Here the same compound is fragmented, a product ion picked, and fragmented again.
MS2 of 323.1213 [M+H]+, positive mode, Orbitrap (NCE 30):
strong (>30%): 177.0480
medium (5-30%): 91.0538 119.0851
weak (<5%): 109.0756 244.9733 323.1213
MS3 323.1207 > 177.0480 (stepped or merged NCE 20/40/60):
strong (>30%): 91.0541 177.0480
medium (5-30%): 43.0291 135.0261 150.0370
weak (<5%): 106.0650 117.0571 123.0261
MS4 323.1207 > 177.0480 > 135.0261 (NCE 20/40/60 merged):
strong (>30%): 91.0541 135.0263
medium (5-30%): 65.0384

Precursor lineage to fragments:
C19H19N2OS+ -(C10H10O)-> C9H9N2S+ -(CH2N2)-> C8H7S+
Which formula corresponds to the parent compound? C19H18N2OS. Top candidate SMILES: CC(CC=NNC(=O)c1csc2ccccc12)c1ccccc1.
